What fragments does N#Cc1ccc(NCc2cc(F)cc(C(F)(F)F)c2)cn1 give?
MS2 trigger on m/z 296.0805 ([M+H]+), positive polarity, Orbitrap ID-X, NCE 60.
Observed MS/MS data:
Dominant, >30%: [92.0364 [C5H4N2+] 119.0474 [C6H5N3+] 177.0323 [C8H5F4+]]
Intermediate, 5-30%: [105.0443 [C6H5N2+] 118.0396 [C6H4N3+] 127.0350 [C7H5F2+] 158.0337]
Minor, <5%: [80.0489 [C5H6N+] 95.0598 [C5H7N2+] 106.0520 [C6H6N2+] 120.0552 [C6H6N3+] 157.0257 [C8H4F3+] 209.0512 [C13H6FN2+] 229.0579 236.0630 256.0689]
